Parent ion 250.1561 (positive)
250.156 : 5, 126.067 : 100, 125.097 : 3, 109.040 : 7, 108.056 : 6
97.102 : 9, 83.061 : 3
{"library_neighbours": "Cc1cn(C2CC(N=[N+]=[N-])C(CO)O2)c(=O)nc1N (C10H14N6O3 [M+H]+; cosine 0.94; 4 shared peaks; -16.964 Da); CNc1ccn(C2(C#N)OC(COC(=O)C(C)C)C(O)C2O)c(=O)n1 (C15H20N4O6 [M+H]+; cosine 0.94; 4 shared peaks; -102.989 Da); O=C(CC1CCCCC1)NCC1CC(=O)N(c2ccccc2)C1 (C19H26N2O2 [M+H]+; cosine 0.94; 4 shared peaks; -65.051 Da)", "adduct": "[M+H]+", "candidate_formulas": "C12H24ClNO2 (-2.9 ppm), C13H19N3O2 (+4.4 ppm), C10H23N3O2S (-9.1 ppm); 6 CHNOPSFCl formulas within 10 ppm", "formula": "C13H19N3O2", "fragments": "126.067 C5H8N3O+; 125.097 C8H13O+; 109.040 C5H5N2O+; 108.056 C5H6N3+; 97.102 C7H13+", "smiles": "Cc1cc(NC(=O)CC2CCCCC2)nc(=O)[nH]1", "name": "2-cyclohexyl-N-(6-methyl-2-oxo-1,2-dihydropyrimidin-4-yl)acetamide", "instrument": "Bruker timsTOF Pro 2", "collision_energy": "20/40/60 eV combined", "ccs": "165.5"}
